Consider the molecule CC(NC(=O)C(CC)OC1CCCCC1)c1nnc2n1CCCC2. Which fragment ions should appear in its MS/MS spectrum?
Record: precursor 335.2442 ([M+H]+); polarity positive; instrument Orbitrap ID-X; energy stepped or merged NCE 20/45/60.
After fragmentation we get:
tall: 124.0869 [C6H10N3+] 150.1026 [C8H12N3+] 167.1291 [C8H15N4+] 335.2441 [C18H31N4O2+] | medium: 55.0541 [C4H7+] 123.0915 207.1607 [C11H19N4+] 253.1659 [C12H21N4O2+]
